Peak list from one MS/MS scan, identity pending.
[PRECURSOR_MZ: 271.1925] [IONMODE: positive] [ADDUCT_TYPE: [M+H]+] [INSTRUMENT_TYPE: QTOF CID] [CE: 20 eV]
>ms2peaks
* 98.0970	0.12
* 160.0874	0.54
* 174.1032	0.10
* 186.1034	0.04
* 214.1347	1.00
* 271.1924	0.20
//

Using [M+H]+, the arithmetic 271.1925 - 1.0073 gives 270.1852 Da for M.
Within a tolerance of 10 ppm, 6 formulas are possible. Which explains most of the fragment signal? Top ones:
C16H22N4 +2.9 ppm, 100%
C15H27ClN2 -3.9 ppm, 7%
C13H26N4S -9.6 ppm, 7%
Assigned: C16H22N4; ppm error +2.9; rings + double bonds 8.
Breaking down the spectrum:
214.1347 C13H16N3+, loss of C3H7N
186.1034 C11H12N3+, loss of C5H11N
174.1032 C10H12N3+, loss of C6H11N
160.0874 C9H10N3+, loss of C7H13N
98.0970 C6H12N+, loss of C10H11N3
So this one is 4-[4-(cyclopropylamino)piperidin-1-yl]-2,6-dimethylpyridine-3-carbonitrile, C16H22N4, with SMILES Cc1cc(N2CCC(NC3CC3)CC2)c(C#N)c(C)n1.
